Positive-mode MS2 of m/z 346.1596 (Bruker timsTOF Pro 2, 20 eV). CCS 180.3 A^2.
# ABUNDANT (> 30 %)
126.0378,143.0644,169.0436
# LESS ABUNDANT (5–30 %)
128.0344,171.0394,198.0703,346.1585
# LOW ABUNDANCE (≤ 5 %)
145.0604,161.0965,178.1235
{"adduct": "[M+H]+", "formula": "C18H23N3O2S", "smiles": "Cc1cnc(C(C)NC(=O)NCC2CCOC2c2ccccc2)s1"}
